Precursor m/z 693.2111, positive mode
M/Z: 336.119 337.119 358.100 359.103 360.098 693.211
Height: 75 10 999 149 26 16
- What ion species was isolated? [2M+Na]+
- Mass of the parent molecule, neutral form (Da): 335.1104
- From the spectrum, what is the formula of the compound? C16H18FN3O2S
- Instrument: Bruker timsTOF Pro 2
- CE: 20 eV
- CCS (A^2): 241.9
